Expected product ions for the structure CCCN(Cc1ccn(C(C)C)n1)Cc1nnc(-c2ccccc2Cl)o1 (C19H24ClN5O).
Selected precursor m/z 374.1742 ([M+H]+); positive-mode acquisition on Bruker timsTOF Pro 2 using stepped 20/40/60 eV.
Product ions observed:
big peaks (> 30 %): m/z 81.045; 123.092; 194.166
mid-size peaks (5–30 %): m/z 303.101
small peaks (≤ 5 %): m/z 374.175
Collision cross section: 191.4
